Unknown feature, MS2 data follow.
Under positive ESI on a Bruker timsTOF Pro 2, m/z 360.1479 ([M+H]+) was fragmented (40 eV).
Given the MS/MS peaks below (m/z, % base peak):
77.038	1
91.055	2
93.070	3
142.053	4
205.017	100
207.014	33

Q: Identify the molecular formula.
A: C19H22ClN3O2
Q: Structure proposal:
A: C1C(OCC)CC12CCN(C(=O)c1ccn(-c3ccccc3Cl)n1)C2
